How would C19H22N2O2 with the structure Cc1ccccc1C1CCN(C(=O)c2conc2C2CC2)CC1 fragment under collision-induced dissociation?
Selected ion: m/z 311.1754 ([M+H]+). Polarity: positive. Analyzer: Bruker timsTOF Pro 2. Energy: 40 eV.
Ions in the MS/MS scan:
+++ (over 30%): m/z 108.0453; 136.0403
++ (5 to 30%): m/z 68.0145; 80.0508; 176.1445
+ (up to 5%): m/z 84.0818; 96.0093; 105.0715; 131.0868; 169.0789; 197.1081
CCS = 179.4
